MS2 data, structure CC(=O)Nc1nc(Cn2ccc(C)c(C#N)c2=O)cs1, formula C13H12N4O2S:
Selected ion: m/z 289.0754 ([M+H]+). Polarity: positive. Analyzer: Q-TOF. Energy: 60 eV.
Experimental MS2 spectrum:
69.044 14
70.995 63
86.005 27 C3H4NS+
113.017 100 C4H5N2S+
